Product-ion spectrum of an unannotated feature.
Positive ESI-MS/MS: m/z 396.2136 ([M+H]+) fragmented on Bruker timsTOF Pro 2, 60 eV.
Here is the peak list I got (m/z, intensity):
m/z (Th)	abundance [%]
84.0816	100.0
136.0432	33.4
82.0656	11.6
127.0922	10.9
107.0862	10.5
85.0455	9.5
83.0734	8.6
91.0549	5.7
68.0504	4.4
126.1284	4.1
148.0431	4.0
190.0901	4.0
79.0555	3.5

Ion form [M+H]+; neutral M computed as 396.2136 - 1.0073 = 395.2063.
Accurate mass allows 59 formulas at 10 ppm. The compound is C17H31F2N3O3S (+2.3 ppm, 3 rings plus double bonds).
Assign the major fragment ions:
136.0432 C4H10NO2S+, loss of C13H22F2N2O
127.0922 C8H12F+, loss of C9H20FN3O3S
85.0455 C5H6F+, loss of C12H26FN3O3S
84.0816 C5H10N+, loss of C12H22F2N2O3S; tetrahydropyridinium (piperidine type)
83.0734 C5H9N+, loss of C12H23F2N2O3S
82.0656 C5H8N+, loss of C12H24F2N2O3S
68.0504 C4H6N+, loss of C13H26F2N2O3S
Substructure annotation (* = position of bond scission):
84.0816 *C1CCN(*)CC1
83.0734 *C1CCN(*)CC1
82.0656 *C1CCN(*)CC1
Candidate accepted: CCCS(=O)(=O)N1CCC(NC(=O)NC(C)C2CCC(F)(F)CC2)CC1, C17H31F2N3O3S.
